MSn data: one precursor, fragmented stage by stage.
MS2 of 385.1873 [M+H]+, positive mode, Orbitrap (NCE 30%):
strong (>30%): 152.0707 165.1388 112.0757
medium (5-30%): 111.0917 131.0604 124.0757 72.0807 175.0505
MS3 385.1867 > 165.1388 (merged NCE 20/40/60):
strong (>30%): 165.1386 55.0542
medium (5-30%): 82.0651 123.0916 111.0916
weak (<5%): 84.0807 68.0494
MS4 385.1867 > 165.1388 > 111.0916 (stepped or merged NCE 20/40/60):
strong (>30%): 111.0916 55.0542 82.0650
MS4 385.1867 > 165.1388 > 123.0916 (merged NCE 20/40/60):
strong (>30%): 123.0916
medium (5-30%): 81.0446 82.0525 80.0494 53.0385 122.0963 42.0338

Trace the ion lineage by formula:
C20H25N4O4+ -(C10H8N2O4)-> C10H17N2+ -(C4H6)-> C6H11N2+
C20H25N4O4+ -(C10H8N2O4)-> C10H17N2+ -(C3H6)-> C7H11N2+
{"formula": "C20H24N4O4", "smiles": "C(=O)(Cn1nc(-c2ccccc2)oc1=O)N1CCCC(C(=O)NCC2CC2)C1"}
